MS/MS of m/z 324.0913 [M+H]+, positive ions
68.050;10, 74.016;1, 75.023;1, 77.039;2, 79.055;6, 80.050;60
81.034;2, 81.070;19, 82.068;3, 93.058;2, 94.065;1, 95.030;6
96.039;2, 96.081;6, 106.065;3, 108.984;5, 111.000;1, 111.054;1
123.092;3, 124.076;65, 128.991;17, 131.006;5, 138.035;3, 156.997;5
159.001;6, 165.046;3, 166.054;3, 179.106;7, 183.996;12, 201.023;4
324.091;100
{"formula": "C15H15ClFN3O2", "precursor_ion": "C15H16ClFN3O2+", "smiles": "Fc1cc(OCc2noc(C3CC4CCC3N4)n2)ccc1Cl", "instrument": "Bruker timsTOF Pro 2", "collision_energy": "20/40/60 eV combined", "ccs": "165.0"}
